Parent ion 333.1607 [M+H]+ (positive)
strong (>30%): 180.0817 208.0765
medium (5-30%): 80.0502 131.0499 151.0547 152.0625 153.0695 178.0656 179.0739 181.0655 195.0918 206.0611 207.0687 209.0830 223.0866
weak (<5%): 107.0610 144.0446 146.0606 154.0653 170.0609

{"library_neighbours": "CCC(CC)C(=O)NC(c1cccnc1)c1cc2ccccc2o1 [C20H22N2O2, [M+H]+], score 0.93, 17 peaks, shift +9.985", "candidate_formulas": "C21H20N2O2 (+2.8 ppm), C18H24ClF3 (+4.7 ppm), C16H18F2N6 (-8.1 ppm); 51 CHNOPSFCl formulas within 10 ppm", "formula": "C21H20N2O2", "precursor_ion": "C21H21N2O2+", "groups": "amide, benzene ring, pyridine, furan", "smiles": "O=C(CC1C=CCC1)NC(c1cccnc1)c1cc2ccccc2o1", "instrument": "Bruker timsTOF Pro 2", "collision_energy": "60 eV", "ccs": "188.7"}
